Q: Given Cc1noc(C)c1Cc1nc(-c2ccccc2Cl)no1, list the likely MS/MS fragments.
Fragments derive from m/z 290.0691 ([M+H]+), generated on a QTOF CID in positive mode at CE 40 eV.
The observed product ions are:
strong (>30%): 111.0001 151.0063 179.0013
medium (5-30%): 68.0503 75.0236 99.0003 110.0603 139.0058
Collision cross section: 168.6
